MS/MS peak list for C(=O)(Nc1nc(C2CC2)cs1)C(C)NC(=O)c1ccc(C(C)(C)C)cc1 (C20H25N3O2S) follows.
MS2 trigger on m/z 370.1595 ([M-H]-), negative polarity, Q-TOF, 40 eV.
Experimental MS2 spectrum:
MZ: [230.119,186.128,139.034,133.102,105.046,97.013]
I: [167,24,999,50,138,21]
assignment: ["C14H16NO2-","C13H16N-","C6H7N2S-","C10H13-",null,null]
Collision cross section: 205.6
